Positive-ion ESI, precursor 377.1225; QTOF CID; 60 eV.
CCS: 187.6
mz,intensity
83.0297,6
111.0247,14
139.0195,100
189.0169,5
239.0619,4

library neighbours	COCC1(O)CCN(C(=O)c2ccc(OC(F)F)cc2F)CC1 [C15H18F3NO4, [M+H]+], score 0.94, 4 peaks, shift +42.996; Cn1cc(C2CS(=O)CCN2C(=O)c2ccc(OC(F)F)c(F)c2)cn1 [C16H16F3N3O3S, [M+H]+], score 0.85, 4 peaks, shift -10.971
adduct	[M+H]+
formula	C18H15F3N4O2
smiles	CCc1n[nH]c(-c2ccccc2NC(=O)c2ccc(OC(F)F)c(F)c2)n1
